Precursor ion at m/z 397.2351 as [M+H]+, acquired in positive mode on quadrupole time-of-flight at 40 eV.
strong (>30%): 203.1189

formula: C21H28N6O2
smiles: NC(=O)c1cc(C2CCCN(C(=O)c3ccc(N4CCCCCC4)nc3)C2)[nH]n1
